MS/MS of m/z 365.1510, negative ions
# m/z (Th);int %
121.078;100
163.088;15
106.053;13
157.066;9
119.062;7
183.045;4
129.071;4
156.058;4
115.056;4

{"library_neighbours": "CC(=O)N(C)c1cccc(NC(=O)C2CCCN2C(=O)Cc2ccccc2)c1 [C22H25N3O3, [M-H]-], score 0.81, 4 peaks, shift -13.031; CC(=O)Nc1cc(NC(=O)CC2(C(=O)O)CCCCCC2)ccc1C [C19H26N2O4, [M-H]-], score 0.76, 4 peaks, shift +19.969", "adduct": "[M-H]-", "neutral_mass": "366.1580", "candidate_formulas": "C21H22N2O4 (+0.9 ppm), C9H25F2N6O5P (-2.6 ppm), C21H25ClF2O (+5.7 ppm); 81 CHNOPSFCl formulas within 10 ppm", "formula": "C21H22N2O4", "smiles": "CC(=O)N(C)c1cccc(NC(=O)CC2(C(=O)O)Cc3ccccc3C2)c1", "instrument": "Bruker timsTOF Pro 2", "collision_energy": "60 eV", "ccs": "196.6"}
